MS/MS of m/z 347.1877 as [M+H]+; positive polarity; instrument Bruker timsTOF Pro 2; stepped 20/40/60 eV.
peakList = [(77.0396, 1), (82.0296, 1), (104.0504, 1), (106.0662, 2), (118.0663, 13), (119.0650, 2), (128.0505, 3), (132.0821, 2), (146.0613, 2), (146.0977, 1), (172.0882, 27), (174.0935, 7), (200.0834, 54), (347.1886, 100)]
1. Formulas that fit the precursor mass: C21H22N4O (+3.1 ppm), C10H22N10O4 (-6.1 ppm), C10H24F2N6O5 (+8.1 ppm); 43 CHNOPSFCl formulas within 10 ppm
2. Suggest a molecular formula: C21H22N4O
3. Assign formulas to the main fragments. 200.0834 C11H10N3O+, 174.0935 C11H12NO+, 172.0882 C10H10N3+, 128.0505 C9H6N+, 118.0663 C8H8N+
4. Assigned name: 1-(4-methyl-1,2,3,4-tetrahydroquinolin-1-yl)-2-(4-methyl-5-phenyl-4H-1,2,4-triazol-3-yl)ethan-1-one
5. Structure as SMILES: CC1CCN(C(=O)Cc2nnc(-c3ccccc3)n2C)c2ccccc21
